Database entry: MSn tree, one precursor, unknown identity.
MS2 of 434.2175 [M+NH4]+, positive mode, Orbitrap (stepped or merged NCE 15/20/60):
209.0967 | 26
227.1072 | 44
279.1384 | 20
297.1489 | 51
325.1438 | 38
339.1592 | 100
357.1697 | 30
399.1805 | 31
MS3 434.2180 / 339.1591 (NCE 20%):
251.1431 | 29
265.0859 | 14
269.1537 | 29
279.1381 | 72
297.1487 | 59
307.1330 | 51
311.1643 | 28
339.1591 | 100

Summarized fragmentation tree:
C23H32NO7+, minus C2H9NO3 gives C21H23O4+
What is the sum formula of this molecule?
C23H28O7
Q: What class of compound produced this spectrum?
Steroids and steroid derivatives
What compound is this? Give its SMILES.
CC12C=CC(=O)C(C)(C(=O)OC)C1C(OC(C)=O)C(O)c1cc(C(C)C)cc(O)c12
